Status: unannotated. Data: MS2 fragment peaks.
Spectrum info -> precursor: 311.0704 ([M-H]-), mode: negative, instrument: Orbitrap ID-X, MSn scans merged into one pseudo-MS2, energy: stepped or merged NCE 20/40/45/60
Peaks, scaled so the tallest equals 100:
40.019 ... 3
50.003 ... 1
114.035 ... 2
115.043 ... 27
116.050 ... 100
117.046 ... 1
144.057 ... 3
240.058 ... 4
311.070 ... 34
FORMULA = C16H13ClN4O
SMILES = Cc1ccc(NC(=O)c2n[nH]nc2-c2ccccc2)cc1Cl
